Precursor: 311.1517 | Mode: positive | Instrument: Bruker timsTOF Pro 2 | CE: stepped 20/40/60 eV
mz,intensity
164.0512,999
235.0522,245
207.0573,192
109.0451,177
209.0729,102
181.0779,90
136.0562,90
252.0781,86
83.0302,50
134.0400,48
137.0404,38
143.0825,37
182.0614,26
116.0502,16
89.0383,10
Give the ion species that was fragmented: [M+H]+
What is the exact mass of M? 310.1441
The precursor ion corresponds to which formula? C14H20FN4O3+
Annotate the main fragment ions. 235.0522 C11H8FN2O3+, 209.0729 C10H10FN2O2+, 207.0573 C10H8FN2O2+, 164.0512 C9H7FNO+, 109.0451 C7H6F+
Formula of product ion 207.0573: C10H8FN2O2+
Mass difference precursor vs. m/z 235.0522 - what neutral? C3H12N2
Characteristic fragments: 109.0451 = fluorobenzyl
What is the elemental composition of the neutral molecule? C14H19FN4O3
Unsaturation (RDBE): 7
What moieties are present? amide, aniline nitrogen, urea, benzene ring, aryl fluoride
SMILES: CCCNC(=O)NC(=O)CNc1cc(C(N)=O)cc(F)c1C
